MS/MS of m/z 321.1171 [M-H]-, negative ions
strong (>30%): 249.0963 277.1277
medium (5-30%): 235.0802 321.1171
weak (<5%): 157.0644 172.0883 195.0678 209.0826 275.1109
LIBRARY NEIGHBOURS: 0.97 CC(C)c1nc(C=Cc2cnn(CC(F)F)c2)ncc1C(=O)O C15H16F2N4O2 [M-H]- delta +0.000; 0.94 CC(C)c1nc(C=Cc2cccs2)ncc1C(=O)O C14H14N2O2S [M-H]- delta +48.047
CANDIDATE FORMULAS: C15H16F2N4O2 (+0.8 ppm), C19H24Cl2 (-3.5 ppm), C10H19FN6O3S (+6.3 ppm); 53 CHNOPSFCl formulas within 10 ppm
FORMULA: C15H16F2N4O2
FRAGMENTS: 277.1277 C14H15F2N4-; 249.0963 C12H11F2N4-; 235.0802 C11H9F2N4-
SMILES: CC(C)c1nc(C=Cc2cn(C)nc2C(F)F)ncc1C(=O)O
INSTRUMENT: Bruker timsTOF Pro 2
COLLISION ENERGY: stepped 20/40/60 eV
CCS: 187.4
